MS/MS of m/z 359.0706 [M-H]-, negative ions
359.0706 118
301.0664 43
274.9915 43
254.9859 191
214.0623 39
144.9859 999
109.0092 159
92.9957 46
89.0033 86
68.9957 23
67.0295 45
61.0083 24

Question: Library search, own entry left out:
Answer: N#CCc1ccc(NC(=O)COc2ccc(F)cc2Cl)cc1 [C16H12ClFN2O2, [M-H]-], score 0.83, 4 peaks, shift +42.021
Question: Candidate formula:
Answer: C17H14ClFN4O2
Question: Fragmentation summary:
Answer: 214.0623 C11H8N3O2-; 144.9859 C6H3ClFO-; 109.0092 C6H2FO-; 89.0033 C6HO-; 67.0295 C3H3N2-
Question: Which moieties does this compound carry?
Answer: amide, benzene ring, pyridine, imidazole, aryl fluoride, aryl chloride
Question: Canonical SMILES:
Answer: O=C(COc1ccc(F)cc1Cl)NCc1ccc(-n2ccnc2)nc1
Question: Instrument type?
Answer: Orbitrap ID-X, MSn scans merged into one pseudo-MS2
Question: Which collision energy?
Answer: NCE 15/20/30/40/60 merged
